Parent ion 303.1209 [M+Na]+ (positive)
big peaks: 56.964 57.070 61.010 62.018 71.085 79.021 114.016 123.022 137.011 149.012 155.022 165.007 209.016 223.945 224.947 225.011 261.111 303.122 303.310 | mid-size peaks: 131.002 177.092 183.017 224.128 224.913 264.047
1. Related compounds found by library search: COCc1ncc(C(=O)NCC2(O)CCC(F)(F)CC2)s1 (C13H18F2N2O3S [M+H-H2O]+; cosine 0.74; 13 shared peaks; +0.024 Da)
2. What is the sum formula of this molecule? C15H20O5
3. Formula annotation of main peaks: 261.111 C13H18NaO4+; 177.092 C11H13O2+
4. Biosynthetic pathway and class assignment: Terpenoids; Sesquiterpenoids
5. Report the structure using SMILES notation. C=C1C(=O)OC2OC3(C)CCC4C(C)CCC1C24OO3
6. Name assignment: Artemisitene
7. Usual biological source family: Asteraceae
8. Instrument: Orbitrap ID-X
9. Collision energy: NCE 20/30/60 merged
